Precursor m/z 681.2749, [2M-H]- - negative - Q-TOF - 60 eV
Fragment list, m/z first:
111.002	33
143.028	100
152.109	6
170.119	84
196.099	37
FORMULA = C15H23N3O4S
GROUPS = carboxylic acid, methoxy, urea, thiazole
SMILES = C1C(C(=O)O)C(C)(C)C1C(C)NC(=O)Nc1nc(COC)cs1
